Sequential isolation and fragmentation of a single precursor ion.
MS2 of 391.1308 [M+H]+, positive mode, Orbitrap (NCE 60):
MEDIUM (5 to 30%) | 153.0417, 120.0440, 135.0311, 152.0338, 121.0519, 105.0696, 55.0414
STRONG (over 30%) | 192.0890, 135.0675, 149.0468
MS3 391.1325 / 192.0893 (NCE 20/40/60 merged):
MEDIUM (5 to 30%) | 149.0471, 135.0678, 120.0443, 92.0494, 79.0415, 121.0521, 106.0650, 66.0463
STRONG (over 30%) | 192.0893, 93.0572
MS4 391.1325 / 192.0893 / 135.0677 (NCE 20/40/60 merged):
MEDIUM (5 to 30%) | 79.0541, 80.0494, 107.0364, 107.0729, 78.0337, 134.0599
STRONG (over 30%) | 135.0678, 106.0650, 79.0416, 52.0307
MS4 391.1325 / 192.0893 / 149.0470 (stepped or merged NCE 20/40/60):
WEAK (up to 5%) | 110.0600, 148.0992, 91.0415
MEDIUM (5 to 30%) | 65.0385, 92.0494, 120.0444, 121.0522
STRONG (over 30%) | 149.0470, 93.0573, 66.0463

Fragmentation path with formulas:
C19H23N2O5S+, minus C9H11O3S gives C10H12N2O2+, minus C2H3NO gives C8H9NO+
C19H23N2O5S+, minus C9H11O3S gives C10H12N2O2+, minus C2H5N gives C8H7NO2+
Q: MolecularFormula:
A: C19H22N2O5S
Q: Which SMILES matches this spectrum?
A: COc1cc(C)c(C)cc1S(=O)(=O)Nc1ccc2c(c1)C(=O)N(C)CCO2
